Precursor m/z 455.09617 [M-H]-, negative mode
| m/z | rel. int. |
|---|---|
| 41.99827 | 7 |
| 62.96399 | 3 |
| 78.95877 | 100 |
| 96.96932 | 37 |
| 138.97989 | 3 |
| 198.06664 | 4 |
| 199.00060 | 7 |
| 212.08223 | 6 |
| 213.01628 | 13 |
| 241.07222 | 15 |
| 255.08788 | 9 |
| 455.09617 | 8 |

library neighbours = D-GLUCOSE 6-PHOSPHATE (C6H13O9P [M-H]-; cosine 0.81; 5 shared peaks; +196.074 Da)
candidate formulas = C13H22Cl2N8O6 (-1.1 ppm), C19H15F2N8O2P (+2.4 ppm), C21H23Cl2F5O (-2.6 ppm), C17H21N4O9P (-2.6 ppm); 183 CHNOPSFCl formulas within 5 ppm
formula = C17H21N4O9P
fragments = 213.01628 C5H10O7P-, 199.00060 C4H8O7P-, 96.96932 H2O4P-, 78.95877 O3P-, 41.99827 CNO-
diagnostic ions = 96.96932 = dihydrogen phosphate, 78.95877 = metaphosphate, 41.99827 = cyanate
rdbe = 10
class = Flavin nucleotides
groups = alcohol, phosphate, benzene ring, pyrimidine
name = flavin mononucleotide
smiles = Cc1cc2nc3c(=O)[nH]c(=O)nc-3n(CC(O)C(O)C(O)COP(=O)(O)O)c2cc1C
reported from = Homo sapiens
instrument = Orbitrap ID-X, MSn scans merged into one pseudo-MS2
collision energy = NCE 20/30/40/60 merged
